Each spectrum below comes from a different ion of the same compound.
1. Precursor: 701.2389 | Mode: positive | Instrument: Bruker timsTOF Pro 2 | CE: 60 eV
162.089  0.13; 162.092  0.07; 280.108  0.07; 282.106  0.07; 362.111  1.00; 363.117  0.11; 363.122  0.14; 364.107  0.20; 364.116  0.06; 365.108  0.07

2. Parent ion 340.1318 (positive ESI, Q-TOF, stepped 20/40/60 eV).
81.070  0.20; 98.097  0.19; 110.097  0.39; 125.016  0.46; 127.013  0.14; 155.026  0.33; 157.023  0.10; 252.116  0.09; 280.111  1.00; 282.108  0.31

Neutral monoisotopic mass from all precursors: 339.1248 from 701.2389 as [2M+Na]+; 339.1245 from 340.1318 as [M+H]+.
Q: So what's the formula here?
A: C17H22ClNO4
Q: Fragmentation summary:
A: from the [M+H]+ precursor, 280.111 C15H19ClNO2+; 155.026 C8H8ClO+; 125.016 C7H6Cl+; 110.097 C7H12N+; 81.070 C6H9+
Q: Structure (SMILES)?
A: COC(=O)C1(NC(=O)COc2ccc(Cl)cc2C)CCCCC1
